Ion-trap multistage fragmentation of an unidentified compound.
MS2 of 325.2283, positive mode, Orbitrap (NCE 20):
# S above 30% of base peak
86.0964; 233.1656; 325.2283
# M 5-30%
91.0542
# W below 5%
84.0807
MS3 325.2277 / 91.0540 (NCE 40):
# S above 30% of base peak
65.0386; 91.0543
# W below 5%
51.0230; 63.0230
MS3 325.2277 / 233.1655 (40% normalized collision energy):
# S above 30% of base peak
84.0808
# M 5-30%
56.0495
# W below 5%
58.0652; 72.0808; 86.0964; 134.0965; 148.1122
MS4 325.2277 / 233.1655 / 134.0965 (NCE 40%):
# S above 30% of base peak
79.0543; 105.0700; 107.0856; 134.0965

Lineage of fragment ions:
C21H29N2O+, minus C14H22N2O gives C7H7+
C21H29N2O+, minus C7H8 gives C14H21N2O+, minus C5H9NO gives C9H12N+
What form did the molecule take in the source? [M]+
What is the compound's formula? C21H29N2O+
Can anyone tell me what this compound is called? Denatonium
Suggested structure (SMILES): c1(C)cccc(C)c1NC(=O)C[N+](CC)(CC)Cc1ccccc1
